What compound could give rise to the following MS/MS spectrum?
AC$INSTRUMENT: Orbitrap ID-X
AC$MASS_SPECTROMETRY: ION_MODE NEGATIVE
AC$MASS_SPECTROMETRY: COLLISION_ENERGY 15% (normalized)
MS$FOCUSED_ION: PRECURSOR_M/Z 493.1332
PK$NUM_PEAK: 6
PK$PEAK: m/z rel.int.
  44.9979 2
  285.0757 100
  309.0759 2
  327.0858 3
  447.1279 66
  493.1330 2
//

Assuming [M+HCOO]-, what neutral mass results? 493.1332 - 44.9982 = 448.1350 Da.
Searched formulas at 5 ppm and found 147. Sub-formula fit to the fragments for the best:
C19H24N6O3S2 -0.3 ppm, 62%
C24H18F2N4O3 +0.7 ppm, 62%
C26H24O5S +1.2 ppm, 62%
C19H16N10O4 -1.3 ppm, 62%
C22H24O10 -4.4 ppm, 100%
C22H24O10 is favoured by the fragmentation data (-4.4 ppm; RDBE 11).
Taking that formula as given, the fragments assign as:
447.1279 C22H23O10-, loss of formic acid from the adduct (CH2O2)
327.0858 C18H15O6-, loss of C5H10O6
285.0757 C16H13O5-, loss of C7H12O7
Annotation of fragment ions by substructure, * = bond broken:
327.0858 *C(O)C(*)Oc1cc(O)c2c(c1)OC(c1ccc(OC)cc1)CC2=O
285.0757 *Oc1cc(O)c2c(c1)OC(c1ccc(OC)cc1)CC2=O
Identification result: Isosakuranin (C22H24O10) with SMILES COc1ccc(C2CC(=O)c3c(O)cc(OC4OC(CO)C(O)C(O)C4O)cc3O2)cc1.
Which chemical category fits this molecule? Flavonoids / Flavonoid glycosides
Known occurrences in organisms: Prunus verecunda, Prunus leveilleana, Prunus serrulata, Prunus cerasoides
